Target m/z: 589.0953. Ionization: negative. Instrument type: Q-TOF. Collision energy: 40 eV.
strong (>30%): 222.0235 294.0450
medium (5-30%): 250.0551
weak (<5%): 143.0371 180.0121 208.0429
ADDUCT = [2M-H]-
NEUTRAL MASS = 295.0514
FORMULA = C13H13NO5S
SMILES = CS(=O)(=O)c1ccc(-c2cnc(CCC(=O)O)o2)cc1
NAME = 3-[5-(4-methanesulfonylphenyl)-1,3-oxazol-2-yl]propanoic acid
